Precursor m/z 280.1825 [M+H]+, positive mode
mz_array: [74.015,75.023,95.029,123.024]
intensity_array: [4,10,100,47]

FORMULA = C15H22FN3O
SMILES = CC(CNC(=O)c1cccc(F)c1)N1CCN(C)CC1
INSTRUMENT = Bruker timsTOF Pro 2
COLLISION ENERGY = 60 eV
CCS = 164.9
